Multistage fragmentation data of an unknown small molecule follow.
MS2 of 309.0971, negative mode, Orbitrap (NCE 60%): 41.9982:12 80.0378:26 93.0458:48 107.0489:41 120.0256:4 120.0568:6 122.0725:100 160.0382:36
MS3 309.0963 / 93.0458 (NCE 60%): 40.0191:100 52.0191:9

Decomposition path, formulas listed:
C14H12F3N4O-, minus C9H7F3N2O gives C5H5N2-
Question: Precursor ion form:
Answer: [M-H]-
Question: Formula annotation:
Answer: C14H13F3N4O
Question: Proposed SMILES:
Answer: C1Cc2nc[nH]c2CN1C(=O)Nc1ccccc1C(F)(F)F
Question: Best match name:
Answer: N-[2-(TRIFLUOROMETHYL)PHENYL]-1H,4H,5H,6H,7H-IMIDAZO[4,5-C]PYRIDINE-5-CARBOXAMIDE
